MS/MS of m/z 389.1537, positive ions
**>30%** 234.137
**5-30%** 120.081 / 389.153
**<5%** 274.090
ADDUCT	[M+H]+
NEUTRAL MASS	388.1457
CANDIDATE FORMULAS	C20H24N2O4S (+1.9 ppm), C10H25FN8O3S2 (-2.8 ppm), C23H18F2N4 (-9.1 ppm); 125 CHNOPSFCl formulas within 10 ppm
FORMULA	C20H24N2O4S
GROUPS	amide; aniline nitrogen; sulfonamide; benzene ring; morpholine
NAME	4-methyl-N-(2-methylphenyl)-N-[2-(morpholin-4-yl)-2-oxoethyl]benzene-1-sulfonamide
SMILES	Cc1ccc(S(=O)(=O)N(CC(=O)N2CCOCC2)c2ccccc2C)cc1
INSTRUMENT	Bruker timsTOF Pro 2
COLLISION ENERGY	20 eV
CCS	185.5
